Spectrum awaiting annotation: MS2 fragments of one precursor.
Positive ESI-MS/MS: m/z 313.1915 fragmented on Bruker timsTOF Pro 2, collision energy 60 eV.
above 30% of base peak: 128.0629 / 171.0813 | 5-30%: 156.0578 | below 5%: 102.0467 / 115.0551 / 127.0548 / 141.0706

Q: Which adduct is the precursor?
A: [M+H]+
Q: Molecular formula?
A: C19H24N2O2
Q: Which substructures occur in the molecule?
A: amide, methoxy, tertiary amine, benzene ring, piperidine
Q: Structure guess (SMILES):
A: CNC(=O)C1CCCN(Cc2ccc3cc(OC)ccc3c2)C1
